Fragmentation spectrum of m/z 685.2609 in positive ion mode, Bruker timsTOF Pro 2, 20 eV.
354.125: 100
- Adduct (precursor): [2M+Na]+
- Identify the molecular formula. C17H21N3O2S
